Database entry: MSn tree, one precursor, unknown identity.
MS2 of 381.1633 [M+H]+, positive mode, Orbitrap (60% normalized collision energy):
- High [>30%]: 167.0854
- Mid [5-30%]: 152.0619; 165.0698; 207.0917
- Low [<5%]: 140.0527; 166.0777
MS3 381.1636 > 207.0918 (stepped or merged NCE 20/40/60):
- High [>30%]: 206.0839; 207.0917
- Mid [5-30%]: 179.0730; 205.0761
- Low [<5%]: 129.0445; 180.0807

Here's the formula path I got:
C22H25N2O2S+ -(C8H14O2S)-> C14H11N2+
Suggest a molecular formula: C22H24N2O2S. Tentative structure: COC(CNC(=O)NC(c1ccccc1)c1ccccc1)c1ccc(C)s1.
